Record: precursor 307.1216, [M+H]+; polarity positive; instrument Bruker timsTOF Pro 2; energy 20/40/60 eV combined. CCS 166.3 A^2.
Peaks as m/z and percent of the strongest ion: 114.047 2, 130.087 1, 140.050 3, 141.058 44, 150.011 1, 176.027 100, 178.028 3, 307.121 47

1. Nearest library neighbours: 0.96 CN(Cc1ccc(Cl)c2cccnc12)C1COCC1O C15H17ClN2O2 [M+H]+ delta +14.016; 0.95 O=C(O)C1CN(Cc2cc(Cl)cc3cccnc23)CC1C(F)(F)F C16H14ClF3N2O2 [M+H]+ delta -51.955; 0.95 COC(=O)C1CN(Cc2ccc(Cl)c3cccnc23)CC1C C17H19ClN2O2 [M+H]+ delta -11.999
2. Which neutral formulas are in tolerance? C11H16F2N4O4 (+1.2 ppm), C16H19ClN2O2 (+2.7 ppm), C11H19FN4O3S (-6.1 ppm), C14H23FO2S2 (+6.4 ppm), C9H15F5N4O2 (+9.2 ppm); 45 CHNOPSFCl formulas within 10 ppm
3. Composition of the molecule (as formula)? C16H19ClN2O2
4. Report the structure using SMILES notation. COC1CC(CO)N(Cc2ccc(Cl)c3cccnc23)C1
